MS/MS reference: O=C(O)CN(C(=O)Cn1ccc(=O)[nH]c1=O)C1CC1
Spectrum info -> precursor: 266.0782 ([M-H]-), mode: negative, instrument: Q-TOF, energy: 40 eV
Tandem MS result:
81.0212 (8), 81.0230 (12, C4H3NO-), 86.0269 (4, C3H4NO2-), 94.0290 (7, C5H4NO-), 96.0446 (9, C5H6NO-), 108.0096 (92, C5H2NO2-), 109.0397 (6, C5H5N2O-), 111.0213 (100, C4H3N2O2-), 114.0540 (9), 123.0543 (12), 132.0445 (6), 138.0428 (4), 139.0492 (15), 151.0190 (5), 151.0526 (4), 179.0852 (9)
Collision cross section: 159.1
